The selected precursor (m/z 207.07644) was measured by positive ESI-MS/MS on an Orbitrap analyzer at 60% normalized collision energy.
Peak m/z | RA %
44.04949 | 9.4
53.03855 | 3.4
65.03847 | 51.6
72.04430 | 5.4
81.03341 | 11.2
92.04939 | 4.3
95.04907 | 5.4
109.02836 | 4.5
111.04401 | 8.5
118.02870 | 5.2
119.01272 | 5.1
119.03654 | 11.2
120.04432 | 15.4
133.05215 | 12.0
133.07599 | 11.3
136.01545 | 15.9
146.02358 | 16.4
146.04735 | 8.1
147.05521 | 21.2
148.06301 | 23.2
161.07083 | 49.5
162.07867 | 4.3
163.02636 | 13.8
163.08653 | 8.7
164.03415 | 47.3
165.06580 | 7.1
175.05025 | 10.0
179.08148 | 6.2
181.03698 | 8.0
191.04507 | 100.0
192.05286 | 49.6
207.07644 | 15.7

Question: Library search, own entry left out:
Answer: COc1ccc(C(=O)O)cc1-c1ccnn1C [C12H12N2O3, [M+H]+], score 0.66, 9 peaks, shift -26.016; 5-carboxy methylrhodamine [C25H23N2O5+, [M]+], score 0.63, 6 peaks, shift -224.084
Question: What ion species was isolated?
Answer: [M+H]+
Question: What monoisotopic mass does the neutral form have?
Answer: 206.0691
Question: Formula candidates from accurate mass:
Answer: C10H10N2O3 (+0.1 ppm), C8H12F2N2S (+1.2 ppm), C5H11ClN6O (+4.3 ppm)
Question: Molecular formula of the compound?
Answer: C10H10N2O3
Question: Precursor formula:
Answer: C10H11N2O3+
Question: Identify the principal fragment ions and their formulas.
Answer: 192.05286 C9H8N2O3+; 191.04507 C9H7N2O3+; 164.03415 C8H6NO3+; 161.07083 C9H9N2O+; 148.06301 C8H8N2O+
Question: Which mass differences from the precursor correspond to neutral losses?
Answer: CH3 (a methyl radical) to 192.05286, CH2O2 (formic acid (or H2O + CO)) to 161.07083
Question: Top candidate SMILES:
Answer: CN(C)c1nc2cc(C(=O)O)ccc2o1
